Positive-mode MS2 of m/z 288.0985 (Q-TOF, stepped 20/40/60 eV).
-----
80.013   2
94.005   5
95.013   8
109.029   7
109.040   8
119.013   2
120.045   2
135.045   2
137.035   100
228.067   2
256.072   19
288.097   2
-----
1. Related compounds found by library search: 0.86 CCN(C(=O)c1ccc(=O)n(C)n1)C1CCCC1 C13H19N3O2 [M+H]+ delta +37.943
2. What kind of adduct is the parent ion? [M+H]+
3. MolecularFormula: C14H13N3O4
4. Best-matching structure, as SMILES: COC(=O)c1cccc(NC(=O)c2ccc(=O)n(C)n2)c1
